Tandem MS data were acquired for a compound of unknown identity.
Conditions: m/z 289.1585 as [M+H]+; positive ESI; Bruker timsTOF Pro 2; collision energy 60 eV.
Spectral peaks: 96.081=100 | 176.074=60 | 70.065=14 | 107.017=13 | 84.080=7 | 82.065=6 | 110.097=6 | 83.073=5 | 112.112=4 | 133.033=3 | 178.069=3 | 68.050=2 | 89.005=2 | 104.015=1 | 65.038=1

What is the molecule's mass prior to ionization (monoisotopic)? 288.1508
Precursor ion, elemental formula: C13H25N2O3S+
Dominant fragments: 176.074 C7H14NO2S+; 96.081 C6H10N+; 70.065 C4H8N+
Peak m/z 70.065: C4H8N+
Neutral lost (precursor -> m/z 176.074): C6H11NO
What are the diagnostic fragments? 84.080 = tetrahydropyridinium (piperidine type)
Provide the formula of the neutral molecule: C13H24N2O3S
Double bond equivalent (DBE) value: 3
Functional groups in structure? amide, tertiary amine, piperidine
Structure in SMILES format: O=S1(=O)CCCN(C(C)C(=O)N2CCCCC2)CC1
What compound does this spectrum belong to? 4-[1-oxo-1-(piperidin-1-yl)propan-2-yl]-1lambda6,4-thiazepane-1,1-dione
